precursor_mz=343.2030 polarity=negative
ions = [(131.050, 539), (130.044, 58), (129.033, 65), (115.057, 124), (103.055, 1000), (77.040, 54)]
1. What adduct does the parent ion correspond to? [M-H]-
2. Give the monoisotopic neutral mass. 344.2100
3. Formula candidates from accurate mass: C20H28N2O3 (+0.8 ppm), C15H31F3N2OS (-1.9 ppm), C15H29ClN6O (+3.3 ppm), C10H29FN8O2S (-4.5 ppm), C13H25FN8O2 (+5.3 ppm); 27 CHNOPSFCl formulas within 10 ppm
4. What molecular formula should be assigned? C20H28N2O3
5. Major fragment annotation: 131.050 C9H7O-; 130.044 C9H6O-; 115.057 C9H7-; 77.040 C6H5-
6. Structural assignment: CN1CCN(C(=O)CCc2ccccc2C(=O)O)C2(CCCCC2)C1
7. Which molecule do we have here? 2-(3-{4-methyl-1,4-diazaspiro[5.5]undecan-1-yl}-3-oxopropyl)benzoic acid
8. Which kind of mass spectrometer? Bruker timsTOF Pro 2
9. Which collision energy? 60 eV
10. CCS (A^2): 198.6
